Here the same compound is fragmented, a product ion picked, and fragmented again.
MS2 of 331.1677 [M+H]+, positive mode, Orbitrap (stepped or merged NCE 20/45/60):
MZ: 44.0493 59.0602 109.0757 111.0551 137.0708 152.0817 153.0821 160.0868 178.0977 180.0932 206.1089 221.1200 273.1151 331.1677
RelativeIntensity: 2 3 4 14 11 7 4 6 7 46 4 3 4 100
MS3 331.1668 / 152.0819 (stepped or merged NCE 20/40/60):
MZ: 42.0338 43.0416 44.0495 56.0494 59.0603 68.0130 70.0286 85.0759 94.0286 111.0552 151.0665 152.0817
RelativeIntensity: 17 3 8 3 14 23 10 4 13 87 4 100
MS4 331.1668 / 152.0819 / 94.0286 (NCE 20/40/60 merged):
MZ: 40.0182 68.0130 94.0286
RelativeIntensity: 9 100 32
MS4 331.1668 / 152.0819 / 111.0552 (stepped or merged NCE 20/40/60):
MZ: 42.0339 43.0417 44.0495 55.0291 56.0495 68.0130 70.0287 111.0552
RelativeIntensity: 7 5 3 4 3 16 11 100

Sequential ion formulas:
C16H20FN6O+, minus C9H10FN3 gives C7H10N3O+, minus C2H6N2 gives C5H4NO+
C16H20FN6O+, minus C9H10FN3 gives C7H10N3O+, minus C2H3N gives C5H7N2O+
Q: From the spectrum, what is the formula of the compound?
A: C16H19FN6O
Q: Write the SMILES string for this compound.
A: Cn1cnc(N2CCN(c3ncnc(C4CC4)c3F)CC2)cc1=O
